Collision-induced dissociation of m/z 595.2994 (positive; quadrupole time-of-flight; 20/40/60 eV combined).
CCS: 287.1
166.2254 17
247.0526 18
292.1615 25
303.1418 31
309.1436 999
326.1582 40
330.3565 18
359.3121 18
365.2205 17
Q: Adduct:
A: [2M+Na]+
Q: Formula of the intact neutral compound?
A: C14H18N6O
Q: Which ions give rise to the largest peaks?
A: 309.1436 C14H18N6NaO+
Q: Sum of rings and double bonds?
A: 9
